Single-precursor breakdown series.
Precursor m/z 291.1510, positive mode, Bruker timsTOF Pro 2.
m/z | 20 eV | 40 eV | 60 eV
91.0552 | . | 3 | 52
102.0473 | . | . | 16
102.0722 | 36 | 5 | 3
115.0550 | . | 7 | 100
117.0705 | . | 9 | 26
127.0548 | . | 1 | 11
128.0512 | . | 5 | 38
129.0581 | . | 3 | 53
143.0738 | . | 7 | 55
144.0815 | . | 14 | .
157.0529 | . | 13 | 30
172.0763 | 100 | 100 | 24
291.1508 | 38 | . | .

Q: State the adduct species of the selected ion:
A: [M+H]+
Q: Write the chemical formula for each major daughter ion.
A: 129.0581 C6H8FNO+; 128.0512 C6H7FNO+; 127.0548 C10H7+; 115.0550 C6H8FO+; 102.0722 C5H9FN+; 102.0473 C5H7FO+; 91.0552 C4H8FO+
Q: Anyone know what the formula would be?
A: C16H19FN2O2
Q: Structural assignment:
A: CC(C)(C#N)c1ccc(C(=O)N2CC(F)CC2CO)cc1
Q: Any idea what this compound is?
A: 2-{4-[(2S,4S)-4-fluoro-2-(hydroxymethyl)pyrrolidine-1-carbonyl]phenyl}-2-methylpropanenitrile
